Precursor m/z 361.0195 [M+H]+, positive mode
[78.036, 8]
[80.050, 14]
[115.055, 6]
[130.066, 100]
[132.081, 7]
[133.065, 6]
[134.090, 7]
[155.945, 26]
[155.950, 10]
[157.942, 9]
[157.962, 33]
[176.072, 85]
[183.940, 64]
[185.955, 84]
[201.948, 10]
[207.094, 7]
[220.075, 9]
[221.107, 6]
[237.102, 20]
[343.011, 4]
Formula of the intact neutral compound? C16H13BrN2O3. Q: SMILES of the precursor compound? O=C(O)C1Cc2ccccc2CN1C(=O)c1cncc(Br)c1. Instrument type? Bruker timsTOF Pro 2. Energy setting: 40 eV. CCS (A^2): 179.0.
